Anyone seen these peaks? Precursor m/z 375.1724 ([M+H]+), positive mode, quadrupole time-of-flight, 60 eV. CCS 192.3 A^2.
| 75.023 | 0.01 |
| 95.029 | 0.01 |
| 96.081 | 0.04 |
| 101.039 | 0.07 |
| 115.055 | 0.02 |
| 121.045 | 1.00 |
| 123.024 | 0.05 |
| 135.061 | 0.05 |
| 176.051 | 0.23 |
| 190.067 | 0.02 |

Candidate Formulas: C20H23FN2O4 (+2.5 ppm), C15H29F2O6P (-5.0 ppm), C14H24FN6O3P (+5.3 ppm); 89 CHNOPSFCl formulas within 10 ppm
Formula: C20H23FN2O4
Fragments: 176.051 C10H7FNO+; 96.081 C6H10N+
Groups: carboxylic acid, amide, benzene ring, piperidine, aryl fluoride
Smiles: O=C(O)CCC1CCCN(C(=O)CCc2ncc(-c3ccc(F)cc3)o2)C1
